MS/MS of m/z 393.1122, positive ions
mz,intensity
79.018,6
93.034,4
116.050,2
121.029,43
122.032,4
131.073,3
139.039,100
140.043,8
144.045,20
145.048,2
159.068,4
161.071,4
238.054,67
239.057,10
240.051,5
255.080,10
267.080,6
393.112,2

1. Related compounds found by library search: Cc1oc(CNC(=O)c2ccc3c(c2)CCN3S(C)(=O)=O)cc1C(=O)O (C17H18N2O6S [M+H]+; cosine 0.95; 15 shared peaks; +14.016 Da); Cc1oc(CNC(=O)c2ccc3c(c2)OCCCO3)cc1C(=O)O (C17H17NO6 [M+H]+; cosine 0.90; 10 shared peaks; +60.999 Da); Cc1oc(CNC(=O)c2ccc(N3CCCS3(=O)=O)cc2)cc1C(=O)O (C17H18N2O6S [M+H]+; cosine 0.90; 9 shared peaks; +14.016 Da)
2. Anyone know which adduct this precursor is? [M+H]+
3. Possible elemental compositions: C18H20N2O6S (+1.8 ppm), C23H17FO5 (-2.8 ppm), C14H16N8O4S (+8.7 ppm), C14H22FN4O4PS (-8.7 ppm); 178 CHNOPSFCl formulas within 10 ppm
4. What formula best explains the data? C18H20N2O6S
5. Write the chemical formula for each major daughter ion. 255.080 C11H15N2O3S+, 238.054 C11H12NO3S+, 144.045 C9H6NO+, 139.039 C7H7O3+, 121.029 C7H5O2+
6. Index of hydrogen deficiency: 10
7. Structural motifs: carboxylic acid, amide, aniline nitrogen, sulfonamide, benzene ring, furan
8. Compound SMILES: Cc1oc(CNC(=O)c2ccc3c(c2)CC(C)N3S(C)(=O)=O)cc1C(=O)O
9. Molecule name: 5-{[(1-methanesulfonyl-2-methyl-2,3-dihydro-1H-indol-5-yl)formamido]methyl}-2-methylfuran-3-carboxylic acid
10. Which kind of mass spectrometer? Bruker timsTOF Pro 2
11. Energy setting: 20/40/60 eV combined
12. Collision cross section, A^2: 200.7
